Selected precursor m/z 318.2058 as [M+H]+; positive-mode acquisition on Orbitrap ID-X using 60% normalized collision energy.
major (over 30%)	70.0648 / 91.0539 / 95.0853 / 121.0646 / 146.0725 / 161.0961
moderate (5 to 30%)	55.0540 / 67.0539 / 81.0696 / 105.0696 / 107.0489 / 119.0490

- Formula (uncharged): C19H27NO3
- Annotate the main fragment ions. 161.0961 C11H13O+, 91.0539 C7H7+, 70.0648 C4H8N+
- Class-specific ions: 91.0539 = benzyl/tropylium, 70.0648 = pyrrolinium (proline/pyrrolidine immonium)
- Give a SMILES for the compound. C1CCC(O)(CC(=O)N2CCCC2c2ccccc2OC)CC1
- What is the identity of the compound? 2-(1-hydroxycyclohexyl)-1-[2-(2-methoxyphenyl)pyrrolidin-1-yl]ethan-1-one
